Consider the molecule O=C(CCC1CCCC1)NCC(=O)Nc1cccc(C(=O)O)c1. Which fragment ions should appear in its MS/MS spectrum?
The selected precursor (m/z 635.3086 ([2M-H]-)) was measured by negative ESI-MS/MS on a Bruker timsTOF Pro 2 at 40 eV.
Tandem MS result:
over 30%: 317.150. 5 to 30%: 149.072, 273.161, 193.062. up to 5%: 180.102.
Ion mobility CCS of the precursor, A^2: 245.7
